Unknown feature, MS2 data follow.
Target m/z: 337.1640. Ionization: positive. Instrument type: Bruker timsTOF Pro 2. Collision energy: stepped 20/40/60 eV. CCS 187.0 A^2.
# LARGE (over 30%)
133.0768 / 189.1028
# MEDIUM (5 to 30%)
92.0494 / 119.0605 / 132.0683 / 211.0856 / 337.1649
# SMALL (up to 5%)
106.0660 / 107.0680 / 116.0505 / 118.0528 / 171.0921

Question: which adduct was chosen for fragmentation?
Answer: [M+Na]+
Question: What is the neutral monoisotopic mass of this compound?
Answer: 314.1743
Question: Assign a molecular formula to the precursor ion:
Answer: C17H22N4NaO2+
Question: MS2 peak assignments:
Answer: 211.0856 C13H11N2O+, 189.1028 C11H13N2O+, 133.0768 C8H9N2+
Question: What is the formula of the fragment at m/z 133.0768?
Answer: C8H9N2+
Question: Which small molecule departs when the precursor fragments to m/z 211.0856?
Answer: C4H11N2NaO
Question: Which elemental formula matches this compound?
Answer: C17H22N4O2
Question: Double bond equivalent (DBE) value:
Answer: 9
Question: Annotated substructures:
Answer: lactam; aniline nitrogen; benzene ring
Question: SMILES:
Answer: c1(CN2CC(C)C(=O)Nc3ccccc32)noc(CCCC)n1
